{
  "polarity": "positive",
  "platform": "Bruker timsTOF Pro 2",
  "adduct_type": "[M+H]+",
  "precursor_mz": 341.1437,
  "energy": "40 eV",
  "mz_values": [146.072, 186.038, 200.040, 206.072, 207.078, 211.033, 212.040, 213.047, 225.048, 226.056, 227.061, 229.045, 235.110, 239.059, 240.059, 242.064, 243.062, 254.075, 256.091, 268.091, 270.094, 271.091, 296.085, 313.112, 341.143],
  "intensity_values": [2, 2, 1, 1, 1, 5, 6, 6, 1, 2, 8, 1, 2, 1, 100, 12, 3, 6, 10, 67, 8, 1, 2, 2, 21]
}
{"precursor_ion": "C18H21N4OS+", "fragments": "268.091 C15H14N3S+; 256.091 C14H14N3S+; 240.059 C13H10N3S+", "formula": "C18H20N4OS", "rdbe": "11", "name": "N-ethyl-2-[ethyl({6-phenylthieno[2,3-d]pyrimidin-4-yl})amino]acetamide", "smiles": "CCNC(=O)CN(CC)c1ncnc2sc(-c3ccccc3)cc12"}
